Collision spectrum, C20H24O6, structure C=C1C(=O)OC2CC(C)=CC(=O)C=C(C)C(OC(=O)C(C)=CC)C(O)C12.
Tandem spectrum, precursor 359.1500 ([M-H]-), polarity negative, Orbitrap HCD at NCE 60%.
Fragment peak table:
69.0343	97
99.0449	999
107.0500	65
133.0657	81
135.0813	140
147.0814	151
171.0812	46
197.0964	59
